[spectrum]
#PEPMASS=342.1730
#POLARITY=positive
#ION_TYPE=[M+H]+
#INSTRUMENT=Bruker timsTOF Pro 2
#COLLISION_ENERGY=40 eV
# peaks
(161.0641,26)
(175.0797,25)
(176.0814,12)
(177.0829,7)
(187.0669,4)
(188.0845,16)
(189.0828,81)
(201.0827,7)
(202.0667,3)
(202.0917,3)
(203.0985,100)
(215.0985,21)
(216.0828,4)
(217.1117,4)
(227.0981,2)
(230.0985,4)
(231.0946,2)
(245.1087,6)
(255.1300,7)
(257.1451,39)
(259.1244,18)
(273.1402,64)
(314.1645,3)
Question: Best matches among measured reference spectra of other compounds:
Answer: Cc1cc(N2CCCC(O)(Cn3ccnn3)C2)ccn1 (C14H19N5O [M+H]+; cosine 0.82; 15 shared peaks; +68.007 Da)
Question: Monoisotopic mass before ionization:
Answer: 341.1652
Question: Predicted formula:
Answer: C18H20FN5O
Question: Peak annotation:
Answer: 273.1402 C16H18FN2O+, 203.0985 C12H12FN2+, 189.0828 C11H10FN2+
Question: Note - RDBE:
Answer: 11
Question: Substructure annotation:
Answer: alcohol, benzene ring, pyridine, piperidine, aryl fluoride
Question: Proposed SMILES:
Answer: Cc1cc(N2CCCC(O)(Cn3ccnn3)C2)c2cc(F)ccc2n1
